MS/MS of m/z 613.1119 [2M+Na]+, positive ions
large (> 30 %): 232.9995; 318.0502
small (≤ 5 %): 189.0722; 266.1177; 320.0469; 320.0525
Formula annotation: C14H14ClNO4
Which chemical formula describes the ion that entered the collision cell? C28H28Cl2N2NaO8+
SMILES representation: Cc1c(C(=O)NC(C)(C)C(=O)O)oc2c(Cl)cccc12
Which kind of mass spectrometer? Bruker timsTOF Pro 2
Energy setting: 40 eV
CCS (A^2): 292.0
